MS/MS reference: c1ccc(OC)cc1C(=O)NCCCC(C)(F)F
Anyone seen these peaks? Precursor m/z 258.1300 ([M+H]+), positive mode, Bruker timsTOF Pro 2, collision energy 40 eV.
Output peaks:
30-100%: 77.039; 107.050; 135.045 [C8H7O2+]
5-30%: 79.055; 84.082 [C5H10N+]; 87.061 [C5H8F+]; 92.026; 94.042 [C6H6O+]; 109.065
0-5%: 67.055 [C5H7+]
CCS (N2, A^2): 155.1
